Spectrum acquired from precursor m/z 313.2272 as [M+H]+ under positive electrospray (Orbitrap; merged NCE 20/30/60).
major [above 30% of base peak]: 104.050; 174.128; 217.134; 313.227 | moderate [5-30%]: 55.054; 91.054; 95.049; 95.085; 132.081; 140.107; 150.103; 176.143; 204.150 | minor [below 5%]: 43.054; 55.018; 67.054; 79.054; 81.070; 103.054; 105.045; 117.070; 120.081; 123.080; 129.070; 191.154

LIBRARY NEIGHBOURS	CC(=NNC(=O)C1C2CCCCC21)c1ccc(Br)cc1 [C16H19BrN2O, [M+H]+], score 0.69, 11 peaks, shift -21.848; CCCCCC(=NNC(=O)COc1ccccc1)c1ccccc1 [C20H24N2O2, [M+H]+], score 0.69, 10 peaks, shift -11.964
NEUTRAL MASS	312.2202
FORMULA	C20H28N2O
FRAGMENTS	217.134 C13H17N2O+; 174.128 C12H16N+; 132.081 C9H10N+; 104.050 C7H6N+; 95.049 C6H7O+
SMILES	CCCCCC(=NNC(=O)C1C2CCCCC21)c1ccccc1
